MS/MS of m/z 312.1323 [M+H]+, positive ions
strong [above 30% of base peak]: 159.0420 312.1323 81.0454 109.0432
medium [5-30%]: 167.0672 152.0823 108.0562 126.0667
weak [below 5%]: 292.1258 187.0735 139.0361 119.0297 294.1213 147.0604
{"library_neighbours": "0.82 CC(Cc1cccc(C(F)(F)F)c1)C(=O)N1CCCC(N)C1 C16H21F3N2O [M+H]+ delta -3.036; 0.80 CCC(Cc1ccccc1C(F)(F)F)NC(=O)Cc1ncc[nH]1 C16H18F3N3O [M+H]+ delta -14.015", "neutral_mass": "311.1245", "formula": "C15H16F3N3O", "fragments": "167.0672 C10H9F2+, 159.0420 C8H6F3+, 152.0823 C7H10N3O+, 109.0432 C7H6F+, 108.0562 C5H6N3+", "smiles": "C(=O)(Cc1ncc[nH]1)NC(C)Cc1ccc(C(F)(F)F)cc1", "instrument": "Bruker timsTOF Pro 2", "collision_energy": "20/40/60 eV combined", "ccs": "164.5"}
